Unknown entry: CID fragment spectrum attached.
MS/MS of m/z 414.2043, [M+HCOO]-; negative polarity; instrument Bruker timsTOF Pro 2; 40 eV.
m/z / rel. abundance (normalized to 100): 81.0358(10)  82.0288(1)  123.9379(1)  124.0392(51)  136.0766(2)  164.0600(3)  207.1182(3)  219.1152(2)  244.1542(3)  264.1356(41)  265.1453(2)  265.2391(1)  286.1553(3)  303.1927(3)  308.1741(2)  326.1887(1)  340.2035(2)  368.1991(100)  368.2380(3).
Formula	C21H27N3O3
Smiles	Cc1ccccc1CNC(=O)CN1CCC(NC(=O)c2ccoc2C)CC1
